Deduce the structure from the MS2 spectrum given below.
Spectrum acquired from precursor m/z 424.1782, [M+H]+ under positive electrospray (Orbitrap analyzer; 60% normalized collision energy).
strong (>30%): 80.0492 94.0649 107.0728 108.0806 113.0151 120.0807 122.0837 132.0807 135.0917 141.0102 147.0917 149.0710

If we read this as [M+H]+, the neutral should be 424.1782 - 1.0073 = 423.1709 Da.
formula_candidates=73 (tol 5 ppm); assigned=C24H26ClN3O2; error=-1.0 ppm; rdbe=13
Here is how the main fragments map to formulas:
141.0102 C7H6ClO+, loss of C17H21N3O
135.0917 C8H11N2+, loss of C16H16ClNO2
122.0837 C7H10N2+, loss of C17H17ClNO2
108.0806 C7H10N+, loss of C17H17ClN2O2
94.0649 C6H8N+, loss of C18H19ClN2O2
Fragments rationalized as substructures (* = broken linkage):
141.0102 *COc1ccc(Cl)cc1
122.0837 *NCC(*)c1cccn1C
108.0806 *CC(*)c1cccn1C
94.0649 *C(*)c1cccn1C
Conclusion: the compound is Clc1ccc(OCC(=O)NCC(c2cccn2C)N2CCc3ccccc3C2)cc1, formula C24H26ClN3O2.
